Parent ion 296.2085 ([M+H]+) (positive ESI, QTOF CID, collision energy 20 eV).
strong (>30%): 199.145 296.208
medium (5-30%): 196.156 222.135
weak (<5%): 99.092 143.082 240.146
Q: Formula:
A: C14H25N5O2
Q: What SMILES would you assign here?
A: CCc1nc(CN2CCN(C(=O)OCC(C)C)CC2)n[nH]1
